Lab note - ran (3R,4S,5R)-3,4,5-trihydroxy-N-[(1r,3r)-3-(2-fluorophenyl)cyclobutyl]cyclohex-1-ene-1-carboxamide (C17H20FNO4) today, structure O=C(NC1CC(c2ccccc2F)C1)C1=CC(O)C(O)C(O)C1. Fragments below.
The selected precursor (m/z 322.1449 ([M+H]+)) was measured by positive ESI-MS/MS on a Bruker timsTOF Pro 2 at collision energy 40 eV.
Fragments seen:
109.0458 100
121.0456 5
128.0624 4
129.0708 20
133.0460 4
134.0536 17
147.0613 15
149.0773 90
CCS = 184.5
